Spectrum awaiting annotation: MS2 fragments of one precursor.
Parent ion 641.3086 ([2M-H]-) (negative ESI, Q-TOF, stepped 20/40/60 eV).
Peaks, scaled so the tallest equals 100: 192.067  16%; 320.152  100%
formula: C17H23NO5
smiles: CC(C)C(C)(CC(=O)O)NC(=O)c1ccc2c(c1)OCCCO2
